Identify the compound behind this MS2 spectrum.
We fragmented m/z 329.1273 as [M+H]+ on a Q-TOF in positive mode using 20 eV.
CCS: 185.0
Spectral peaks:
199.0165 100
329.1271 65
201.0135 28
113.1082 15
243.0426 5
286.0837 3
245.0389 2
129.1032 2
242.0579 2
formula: C15H21ClN2O4
smiles: c1(OC)cc(C(=O)N2CCN(CCO)CC2)cc(Cl)c1OC
